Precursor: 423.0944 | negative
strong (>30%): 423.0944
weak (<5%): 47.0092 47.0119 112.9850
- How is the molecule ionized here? [M-H]-
- Formula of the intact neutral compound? C18H18F2N4O4S
- Annotation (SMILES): O=c1[nH]c2ccc(S(=O)(=O)N3CCN(c4ccccc4OC(F)F)CC3)cc2[nH]1
- Instrument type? Orbitrap ID-X
- Which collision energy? 20% (normalized)
